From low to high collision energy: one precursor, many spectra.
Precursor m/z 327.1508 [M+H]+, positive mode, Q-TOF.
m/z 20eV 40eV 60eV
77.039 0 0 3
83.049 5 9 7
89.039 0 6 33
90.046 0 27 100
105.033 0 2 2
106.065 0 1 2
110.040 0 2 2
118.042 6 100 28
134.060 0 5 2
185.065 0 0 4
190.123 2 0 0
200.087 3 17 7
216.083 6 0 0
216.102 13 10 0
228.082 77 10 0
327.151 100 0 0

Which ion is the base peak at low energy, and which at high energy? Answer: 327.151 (C19H20FN2O2+) and 90.046 (C7H6+), respectively.
1. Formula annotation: C19H19FN2O2
2. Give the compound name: N-(4-fluorophenyl)-4-{[(2-methylcyclopropyl)formamido]methyl}benzamide
3. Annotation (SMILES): CC1CC1C(=O)NCc1ccc(C(=O)Nc2ccc(F)cc2)cc1
